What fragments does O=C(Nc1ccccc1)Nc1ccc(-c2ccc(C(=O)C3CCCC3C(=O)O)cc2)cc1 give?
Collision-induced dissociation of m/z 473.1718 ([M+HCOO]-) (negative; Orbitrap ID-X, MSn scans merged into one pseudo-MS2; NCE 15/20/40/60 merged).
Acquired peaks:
**DOMINANT [above 30% of base peak]** 308.128 [C19H18NO3-] 427.165 [C26H23N2O4-] 168.082 [C12H10N-]
**INTERMEDIATE [5-30%]** 264.139 [C18H18NO-] 383.175 [C25H23N2O2-] 167.074 [C12H9N-] 290.118 [C19H16NO2-] 246.128 [C18H16N-]
**MINOR [below 5%]** 92.050 [C6H6N-] 262.123 [C18H16NO-] 111.009 [C5H3O3-] 44.998 [CHO2-]
